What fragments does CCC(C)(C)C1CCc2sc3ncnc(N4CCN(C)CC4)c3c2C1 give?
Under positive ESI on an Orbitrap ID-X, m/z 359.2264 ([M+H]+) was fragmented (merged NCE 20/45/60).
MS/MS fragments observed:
84.081:6[C5H10N+] 204.059:24[C10H10N3S+] 230.075:18[C12H12N3S+] 231.082:12[C12H13N3S+] 302.168:100[C17H24N3S+] 359.226:94[C20H31N4S+]
